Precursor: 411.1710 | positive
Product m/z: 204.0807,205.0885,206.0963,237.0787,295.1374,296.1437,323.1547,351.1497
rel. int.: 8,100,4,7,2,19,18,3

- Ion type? [M+H]+
- Neutral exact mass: 410.1630
- Which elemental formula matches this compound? C26H22N2O3
- Determine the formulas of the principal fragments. 351.1497 C24H19N2O+; 323.1547 C23H19N2+; 206.0963 C15H12N+; 205.0885 C15H11N+; 204.0807 C15H10N+
- Number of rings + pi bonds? 17
- What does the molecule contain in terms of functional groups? ester, amide, methoxy, benzene ring, pyridine
- SMILES: c1ccc(-c2cc(C(=O)NC(Cc3ccccc3)C(=O)OC)c3ccccc3n2)cc1
- MS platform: Orbitrap ID-X
- CE: NCE 60
